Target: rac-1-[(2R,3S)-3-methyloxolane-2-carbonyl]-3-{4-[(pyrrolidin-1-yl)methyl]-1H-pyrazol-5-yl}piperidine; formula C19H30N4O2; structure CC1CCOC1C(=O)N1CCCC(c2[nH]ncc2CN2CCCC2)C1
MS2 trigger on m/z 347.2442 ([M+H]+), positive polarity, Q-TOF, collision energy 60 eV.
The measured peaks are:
peak_mz INTENSITY
164.119 999
147.093 93
136.088 67
135.093 212
121.077 80
95.061 84
85.066 288
72.082 127
